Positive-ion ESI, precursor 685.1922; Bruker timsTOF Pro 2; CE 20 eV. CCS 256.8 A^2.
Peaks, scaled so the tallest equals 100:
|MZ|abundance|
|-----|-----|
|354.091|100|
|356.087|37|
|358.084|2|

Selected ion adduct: [2M+Na]+. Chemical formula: C15H22ClNO3S.
